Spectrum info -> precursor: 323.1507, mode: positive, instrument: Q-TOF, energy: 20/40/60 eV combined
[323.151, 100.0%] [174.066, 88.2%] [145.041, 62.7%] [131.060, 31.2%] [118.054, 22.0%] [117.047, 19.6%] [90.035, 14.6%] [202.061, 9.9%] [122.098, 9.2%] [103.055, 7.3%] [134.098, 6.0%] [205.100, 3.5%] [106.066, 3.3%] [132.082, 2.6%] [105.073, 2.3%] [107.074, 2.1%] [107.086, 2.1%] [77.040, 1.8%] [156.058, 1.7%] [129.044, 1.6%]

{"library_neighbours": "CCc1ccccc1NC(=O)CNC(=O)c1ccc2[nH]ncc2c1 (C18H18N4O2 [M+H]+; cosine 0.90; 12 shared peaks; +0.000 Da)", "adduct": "[M+H]+", "neutral_mass": "322.1430", "candidate_formulas": "C18H18N4O2 (+1.4 ppm), C15H24F2O3S (+6.2 ppm), C14H14N10 (+9.7 ppm); 41 CHNOPSFCl formulas within 10 ppm", "formula": "C18H18N4O2", "fragments": "174.066 C9H8N3O+, 145.041 C8H5N2O+, 131.060 C8H7N2+", "groups": "amide; benzene ring; pyrazole", "smiles": "Cc1cccc(C)c1NC(=O)CNC(=O)c1ccc2[nH]ncc2c1", "name": "N-(2,6-dimethylphenyl)-2-[(1H-indazol-5-yl)formamido]acetamide"}
